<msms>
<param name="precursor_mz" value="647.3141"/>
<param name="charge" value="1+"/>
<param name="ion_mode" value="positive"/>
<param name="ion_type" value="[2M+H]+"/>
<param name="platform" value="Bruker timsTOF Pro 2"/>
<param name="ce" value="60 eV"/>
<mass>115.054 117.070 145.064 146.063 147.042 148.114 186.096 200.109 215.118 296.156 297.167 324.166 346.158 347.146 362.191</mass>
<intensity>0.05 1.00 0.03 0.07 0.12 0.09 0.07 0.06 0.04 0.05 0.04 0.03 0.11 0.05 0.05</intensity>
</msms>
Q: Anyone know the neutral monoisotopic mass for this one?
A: 323.1521
Q: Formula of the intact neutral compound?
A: C20H21NO3
Q: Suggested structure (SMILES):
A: O=C(N(C)CC1COc2ccccc2O1)C1(c2ccccc2)CC1
